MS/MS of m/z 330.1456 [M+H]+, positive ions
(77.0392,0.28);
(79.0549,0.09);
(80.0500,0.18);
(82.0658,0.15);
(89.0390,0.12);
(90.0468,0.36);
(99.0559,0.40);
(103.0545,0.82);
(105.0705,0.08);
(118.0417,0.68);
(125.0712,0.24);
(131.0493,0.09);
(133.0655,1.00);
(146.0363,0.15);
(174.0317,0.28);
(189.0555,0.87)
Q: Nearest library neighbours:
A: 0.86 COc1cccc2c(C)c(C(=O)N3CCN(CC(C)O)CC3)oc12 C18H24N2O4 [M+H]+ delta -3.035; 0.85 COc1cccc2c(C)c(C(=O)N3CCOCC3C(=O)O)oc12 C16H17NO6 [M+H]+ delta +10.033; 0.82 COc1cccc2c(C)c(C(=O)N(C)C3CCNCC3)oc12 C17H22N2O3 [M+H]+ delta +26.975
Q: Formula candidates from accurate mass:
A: C17H19N3O4 (+2.3 ppm), C11H21F2N3O6 (-4.6 ppm), C15H16FN7O (-5.2 ppm), C11H28N3O2PS2 (+6.9 ppm), C8H18F3N9S (+7.7 ppm); 47 CHNOPSFCl formulas within 10 ppm
Q: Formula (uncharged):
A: C17H19N3O4
Q: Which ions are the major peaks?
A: 189.0555 C11H9O3+, 133.0655 C9H9O+, 103.0545 C8H7+
Q: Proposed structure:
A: COc1cccc2c(C)c(C(=O)N3CC(N4CCNC4=O)C3)oc12
Q: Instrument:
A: Bruker timsTOF Pro 2
Q: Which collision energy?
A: 60 eV
